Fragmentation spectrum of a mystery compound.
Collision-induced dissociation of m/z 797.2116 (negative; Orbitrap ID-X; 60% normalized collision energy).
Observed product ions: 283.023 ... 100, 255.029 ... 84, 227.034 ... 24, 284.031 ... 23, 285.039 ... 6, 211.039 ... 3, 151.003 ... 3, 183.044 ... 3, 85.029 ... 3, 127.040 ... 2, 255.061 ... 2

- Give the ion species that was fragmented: [M-H]-
- Candidate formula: C35H42O21
- Enter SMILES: CC(=O)OCC1OC(Oc2c(-c3ccc(O)cc3)oc3cc(OC4OC(CO)C(O)C(O)C4O)cc(O)c3c2=O)C(OC2OC(C)C(O)C(O)C2O)C(O)C1O
